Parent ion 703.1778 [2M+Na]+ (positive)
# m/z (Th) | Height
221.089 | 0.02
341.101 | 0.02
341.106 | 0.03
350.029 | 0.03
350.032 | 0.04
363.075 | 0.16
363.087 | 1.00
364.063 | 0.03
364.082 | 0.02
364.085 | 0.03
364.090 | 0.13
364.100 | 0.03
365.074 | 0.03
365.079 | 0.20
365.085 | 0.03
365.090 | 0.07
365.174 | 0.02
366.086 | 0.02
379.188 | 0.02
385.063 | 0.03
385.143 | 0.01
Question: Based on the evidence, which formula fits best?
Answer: C14H17ClN4O4
Question: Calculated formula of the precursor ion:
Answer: C28H34Cl2N8NaO8+
Question: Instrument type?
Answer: Bruker timsTOF Pro 2
Question: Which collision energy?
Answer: 20 eV
Question: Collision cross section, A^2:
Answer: 247.4
